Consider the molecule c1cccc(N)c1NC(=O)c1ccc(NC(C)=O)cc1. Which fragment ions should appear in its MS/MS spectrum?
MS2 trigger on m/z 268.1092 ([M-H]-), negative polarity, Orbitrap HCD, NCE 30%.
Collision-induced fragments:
dominant [> 30 %]: [133.0403 [C7H5N2O-] / 134.0608 [C8H8NO-] / 250.0977 [C15H12N3O-] / 268.1082 [C15H14N3O2-]]
intermediate [5–30 %]: [92.0502 [C6H6N-]]
minor [≤ 5 %]: [208.0874 [C13H10N3-] / 226.0978 [C13H12N3O-]]
